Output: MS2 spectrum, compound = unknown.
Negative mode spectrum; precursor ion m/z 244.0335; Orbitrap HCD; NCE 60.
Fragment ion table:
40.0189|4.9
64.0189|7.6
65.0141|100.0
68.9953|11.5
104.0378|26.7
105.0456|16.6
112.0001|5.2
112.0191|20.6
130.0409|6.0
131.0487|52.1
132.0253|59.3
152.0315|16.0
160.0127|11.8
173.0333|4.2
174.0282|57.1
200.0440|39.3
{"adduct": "[M-H]-", "formula": "C9H6F3N3O2", "smiles": "Cc1cc(C(=O)O)n2nc(C(F)(F)F)cc2n1"}
